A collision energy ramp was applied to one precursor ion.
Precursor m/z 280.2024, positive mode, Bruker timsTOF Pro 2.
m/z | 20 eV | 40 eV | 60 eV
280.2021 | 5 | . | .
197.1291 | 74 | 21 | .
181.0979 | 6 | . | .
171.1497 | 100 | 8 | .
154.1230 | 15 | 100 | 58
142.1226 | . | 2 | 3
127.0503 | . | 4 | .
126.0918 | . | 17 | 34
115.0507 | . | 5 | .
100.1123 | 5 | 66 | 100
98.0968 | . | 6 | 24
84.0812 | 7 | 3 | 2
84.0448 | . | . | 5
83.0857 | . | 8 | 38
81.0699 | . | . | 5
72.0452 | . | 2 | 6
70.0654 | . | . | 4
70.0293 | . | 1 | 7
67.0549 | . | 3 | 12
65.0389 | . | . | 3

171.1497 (C9H19N2O+) rules the low-energy spectrum, and 100.1123 (C6H14N+) rules the high-energy one.
1. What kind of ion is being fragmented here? [M+H]+
2. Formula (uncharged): C15H25N3O2
3. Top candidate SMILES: CC1CCCCN1C(=O)CCNC(=O)NC1CC=CC1
4. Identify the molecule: 3-(cyclopent-3-en-1-yl)-1-[3-(2-methylpiperidin-1-yl)-3-oxopropyl]urea
